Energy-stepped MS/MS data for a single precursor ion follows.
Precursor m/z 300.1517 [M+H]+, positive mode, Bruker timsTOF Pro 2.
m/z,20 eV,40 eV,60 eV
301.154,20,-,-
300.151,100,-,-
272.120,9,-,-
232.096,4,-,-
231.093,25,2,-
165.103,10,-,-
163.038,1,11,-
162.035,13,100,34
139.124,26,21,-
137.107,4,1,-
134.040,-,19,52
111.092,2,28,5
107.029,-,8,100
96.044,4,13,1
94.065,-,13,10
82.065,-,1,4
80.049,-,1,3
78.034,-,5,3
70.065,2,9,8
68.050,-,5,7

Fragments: 231.093 C13H12FN2O+; 165.103 C9H13N2O+; 162.035 C9H5FNO+; 139.124 C8H15N2+; 134.040 C8H5FN+; 111.092 C6H11N2+; 96.044 C5H6NO+; 94.065 C6H8N+
Formula: C17H18FN3O
Smiles: O=C(c1cc2c(F)cccc2[nH]1)N1CCC(N2CC=CC2)C1
